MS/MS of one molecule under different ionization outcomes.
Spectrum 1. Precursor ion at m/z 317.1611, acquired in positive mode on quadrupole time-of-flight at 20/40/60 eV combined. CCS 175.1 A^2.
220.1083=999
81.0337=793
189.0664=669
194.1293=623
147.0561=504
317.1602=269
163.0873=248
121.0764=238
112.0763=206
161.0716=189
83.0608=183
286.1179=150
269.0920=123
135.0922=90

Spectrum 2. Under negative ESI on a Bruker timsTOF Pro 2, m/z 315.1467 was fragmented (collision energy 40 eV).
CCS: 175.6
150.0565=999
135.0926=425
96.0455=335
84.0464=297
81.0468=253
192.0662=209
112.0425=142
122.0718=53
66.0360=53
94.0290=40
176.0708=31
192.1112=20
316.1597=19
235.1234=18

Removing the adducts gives 316.1538 from 317.1611 as [M+H]+, 316.1540 from 315.1467 as [M-H]-.
{"formula": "C16H20N4O3", "fragments": "from the [M-H]- precursor, 150.0565 C8H8NO2-; 135.0926 C8H11N2-; 96.0455 C5H6NO-; 84.0464 C4H6NO-; 81.0468 C4H5N2-", "smiles": "CN1C(=O)CCC(C(=O)NCc2ccco2)C1c1ccnn1C"}
